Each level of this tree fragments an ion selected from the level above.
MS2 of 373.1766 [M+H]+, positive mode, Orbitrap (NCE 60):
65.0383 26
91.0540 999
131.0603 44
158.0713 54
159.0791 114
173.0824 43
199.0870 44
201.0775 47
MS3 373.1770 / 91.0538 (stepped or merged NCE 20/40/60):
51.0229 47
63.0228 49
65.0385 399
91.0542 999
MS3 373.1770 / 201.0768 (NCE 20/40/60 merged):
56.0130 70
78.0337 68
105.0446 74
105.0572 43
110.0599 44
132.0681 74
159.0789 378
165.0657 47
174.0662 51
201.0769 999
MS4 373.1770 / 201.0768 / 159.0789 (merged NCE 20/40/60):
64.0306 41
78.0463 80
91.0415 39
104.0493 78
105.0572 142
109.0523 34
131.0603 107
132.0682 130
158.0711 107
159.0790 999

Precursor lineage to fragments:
C21H21N6O+, minus C14H14N6O gives C7H7+
C21H21N6O+, minus C11H12N2 gives C10H9N4O+, minus CNO gives C9H9N3+
Formula	C21H20N6O
Smiles	Cc1c(C(=O)NCc2ccc(-n3ccnc3)nc2)cnn1Cc1ccccc1
